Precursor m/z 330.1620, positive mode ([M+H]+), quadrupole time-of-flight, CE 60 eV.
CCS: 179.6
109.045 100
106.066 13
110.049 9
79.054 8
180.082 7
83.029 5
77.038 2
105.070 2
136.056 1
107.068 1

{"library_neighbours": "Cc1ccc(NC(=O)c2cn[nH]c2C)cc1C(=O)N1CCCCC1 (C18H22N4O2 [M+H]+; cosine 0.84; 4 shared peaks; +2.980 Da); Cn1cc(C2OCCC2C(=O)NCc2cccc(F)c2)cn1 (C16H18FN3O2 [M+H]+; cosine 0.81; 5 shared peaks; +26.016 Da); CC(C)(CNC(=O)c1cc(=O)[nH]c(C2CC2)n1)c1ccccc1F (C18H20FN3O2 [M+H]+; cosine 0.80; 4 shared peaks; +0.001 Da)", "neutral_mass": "329.1540", "formula": "C18H20FN3O2", "fragments": "109.045 C7H6F+; 106.066 C7H8N+; 79.054 C6H7+", "diagnostic_ions": "109.045 = fluorobenzyl", "smiles": "NC(=O)C(NCCNC(=O)Cc1cccc(F)c1)c1ccccc1", "name": "2-({2-[2-(3-fluorophenyl)acetamido]ethyl}amino)-2-phenylacetamide"}
